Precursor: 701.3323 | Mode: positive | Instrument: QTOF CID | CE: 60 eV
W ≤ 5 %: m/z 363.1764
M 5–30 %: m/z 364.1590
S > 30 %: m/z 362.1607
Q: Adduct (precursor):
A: [2M+Na]+
Q: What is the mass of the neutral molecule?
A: 339.1714
Q: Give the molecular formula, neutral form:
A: C17H26ClN3O2
